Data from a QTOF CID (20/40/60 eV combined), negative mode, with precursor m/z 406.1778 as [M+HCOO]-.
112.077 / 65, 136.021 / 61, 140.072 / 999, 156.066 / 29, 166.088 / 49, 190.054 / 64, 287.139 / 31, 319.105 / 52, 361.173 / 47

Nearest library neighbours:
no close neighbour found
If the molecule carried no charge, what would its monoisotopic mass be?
361.1802
Candidate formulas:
C22H23N3O2 (+1.6 ppm), C19H24FN3O3 (-1.6 ppm), C14H28ClN7S (-5.4 ppm), C15H28FN5S2 (+7.1 ppm); 58 CHNOPSFCl formulas within 10 ppm
So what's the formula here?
C19H24FN3O3
Fragment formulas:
287.139 C16H19N2O3-, 140.072 C7H10NO2-, 136.021 C7H3FNO-, 112.077 C6H10NO-
2D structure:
O=C(CCC(=O)NCCC)N1CCC(c2noc3cc(F)ccc23)CC1
